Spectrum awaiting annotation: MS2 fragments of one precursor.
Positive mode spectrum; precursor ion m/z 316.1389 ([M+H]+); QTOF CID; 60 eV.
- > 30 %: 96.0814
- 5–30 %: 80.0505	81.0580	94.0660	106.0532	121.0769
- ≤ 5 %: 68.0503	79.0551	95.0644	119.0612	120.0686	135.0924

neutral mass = 315.1307
fragments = 96.0814 C6H10N+
formula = C13H16F3N5O
groups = tertiary amine, piperidine, imidazole, trifluoromethyl
name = 4-(1H-imidazol-2-yl)-1-{[3-(2,2,2-trifluoroethyl)-1,2,4-oxadiazol-5-yl]methyl}piperidine
smiles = FC(F)(F)Cc1noc(CN2CCC(c3ncc[nH]3)CC2)n1
